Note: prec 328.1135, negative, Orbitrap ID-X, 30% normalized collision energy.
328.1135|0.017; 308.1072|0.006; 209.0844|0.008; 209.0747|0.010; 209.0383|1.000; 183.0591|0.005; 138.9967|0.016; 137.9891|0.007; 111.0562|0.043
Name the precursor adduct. [M-H]-
Neutral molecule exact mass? 329.1209
Possible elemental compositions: C14H20FN3O3S (-0.5 ppm), C17H16F5N (+1.5 ppm), C9H21ClFN7OS (+2.1 ppm), C14H18ClF2N5 (-3.4 ppm), C9H15F4N7O2 (-4.7 ppm); 27 CHNOPSFCl formulas within 5 ppm
Which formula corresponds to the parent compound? C14H20FN3O3S
Annotated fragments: 209.0383 C9H9N2O2S-
Structure, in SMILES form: C(=O)(Nc1nc(CC(=O)N2CC(F)CC2CO)cs1)C(C)C
